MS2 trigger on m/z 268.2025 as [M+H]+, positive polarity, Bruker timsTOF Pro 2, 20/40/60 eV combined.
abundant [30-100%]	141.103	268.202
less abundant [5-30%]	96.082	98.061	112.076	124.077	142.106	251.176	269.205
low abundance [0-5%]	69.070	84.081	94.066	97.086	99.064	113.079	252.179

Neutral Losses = H3N (ammonia) to 251.176
Formula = C14H25N3O2
Smiles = C=C(C)CN(CC)C(=O)CN1CCC(C(N)=O)CC1
